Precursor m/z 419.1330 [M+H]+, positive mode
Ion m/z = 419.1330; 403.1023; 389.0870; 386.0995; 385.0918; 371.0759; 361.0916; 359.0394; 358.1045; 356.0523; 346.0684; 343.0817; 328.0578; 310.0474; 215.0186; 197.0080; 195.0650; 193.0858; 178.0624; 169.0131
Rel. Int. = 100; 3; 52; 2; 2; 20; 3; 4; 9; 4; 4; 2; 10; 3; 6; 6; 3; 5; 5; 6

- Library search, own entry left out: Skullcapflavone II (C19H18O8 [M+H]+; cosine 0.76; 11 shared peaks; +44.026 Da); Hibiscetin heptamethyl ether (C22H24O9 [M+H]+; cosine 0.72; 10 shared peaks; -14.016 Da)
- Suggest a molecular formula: C21H22O9
- Identify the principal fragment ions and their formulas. 389.0870 C19H17O9+; 371.0759 C19H15O8+; 358.1045 C19H18O7+; 193.0858 C11H13O3+; 178.0624 C10H10O3+
- Compound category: Phenylpropanoids and polyketides > Flavonoids
- What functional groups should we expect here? phenol, methoxy, benzene ring
- Identity: Gardenin A
- Report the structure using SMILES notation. COc1cc(-c2cc(=O)c3c(O)c(OC)c(OC)c(OC)c3o2)cc(OC)c1OC
- Which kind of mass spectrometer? Orbitrap ID-X
- Which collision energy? NCE 20/45/60 merged
